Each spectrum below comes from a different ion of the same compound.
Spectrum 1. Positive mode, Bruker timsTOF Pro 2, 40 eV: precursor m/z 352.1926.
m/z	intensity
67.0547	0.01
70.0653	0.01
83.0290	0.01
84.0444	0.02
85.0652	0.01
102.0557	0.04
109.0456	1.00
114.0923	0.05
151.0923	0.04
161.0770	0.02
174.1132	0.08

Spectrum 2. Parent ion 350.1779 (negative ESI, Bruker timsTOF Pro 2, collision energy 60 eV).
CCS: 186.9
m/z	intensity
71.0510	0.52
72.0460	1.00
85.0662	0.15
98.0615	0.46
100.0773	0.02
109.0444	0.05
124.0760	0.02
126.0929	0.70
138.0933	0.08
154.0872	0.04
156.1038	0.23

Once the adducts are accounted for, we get 351.1853 from 352.1926 as [M+H]+, 351.1852 from 350.1779 as [M-H]-.
What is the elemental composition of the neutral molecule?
C19H26FNO4
Peak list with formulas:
from the [M-H]- precursor, 156.1038 C8H14NO2-, 126.0929 C7H12NO-, 98.0615 C5H8NO-, 72.0460 C3H6NO-, 71.0510 C4H7O-
Candidate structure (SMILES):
CC(CCc1ccccc1F)C(=O)N(CCC(=O)O)C1CCOCC1
What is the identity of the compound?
3-[4-(2-fluorophenyl)-2-methyl-N-(oxan-4-yl)butanamido]propanoic acid
